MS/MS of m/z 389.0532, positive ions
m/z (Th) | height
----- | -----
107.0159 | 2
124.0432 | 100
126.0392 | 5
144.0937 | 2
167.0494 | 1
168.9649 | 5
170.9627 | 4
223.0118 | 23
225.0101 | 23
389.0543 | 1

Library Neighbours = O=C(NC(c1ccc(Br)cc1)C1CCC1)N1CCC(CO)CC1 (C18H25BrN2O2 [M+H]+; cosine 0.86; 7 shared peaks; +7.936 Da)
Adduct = [M+H]+
Formula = C15H21BrN2O3S
Fragments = 223.0118 C11H12Br+, 168.9649 C7H6Br+, 124.0432 C3H10NO2S+
Groups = sulfone; urea; benzene ring; aryl bromide
Name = 1-[(4-bromophenyl)(cyclobutyl)methyl]-3-(2-methanesulfonylethyl)urea
Smiles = CS(=O)(=O)CCNC(=O)NC(c1ccc(Br)cc1)C1CCC1
Instrument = Bruker timsTOF Pro 2
Collision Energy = 20 eV
Ccs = 181.0
